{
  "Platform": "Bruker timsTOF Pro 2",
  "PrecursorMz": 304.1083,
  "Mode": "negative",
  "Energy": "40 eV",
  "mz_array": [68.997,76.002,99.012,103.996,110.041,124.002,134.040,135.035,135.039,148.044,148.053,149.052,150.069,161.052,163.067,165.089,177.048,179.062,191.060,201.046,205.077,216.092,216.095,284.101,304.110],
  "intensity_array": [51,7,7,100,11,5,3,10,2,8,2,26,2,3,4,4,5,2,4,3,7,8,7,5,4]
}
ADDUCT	[M-H]-
NEUTRAL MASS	305.1151
PRECURSOR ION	C13H14F4N3O-
FORMULA	C13H15F4N3O
RDBE	6
GROUPS	amide, aniline nitrogen, benzene ring, trifluoromethyl, aryl fluoride
SMILES	CN1CCN(CC(=O)NCC(F)(F)F)c2ccc(F)cc21
